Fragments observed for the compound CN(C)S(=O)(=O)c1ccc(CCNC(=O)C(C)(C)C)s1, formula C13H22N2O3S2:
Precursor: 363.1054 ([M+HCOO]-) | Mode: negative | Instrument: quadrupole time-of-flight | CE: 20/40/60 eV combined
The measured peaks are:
94.997 5
108.012 28
108.019 5
123.026 5
133.000 3
150.032 4
204.015 100
317.102 37
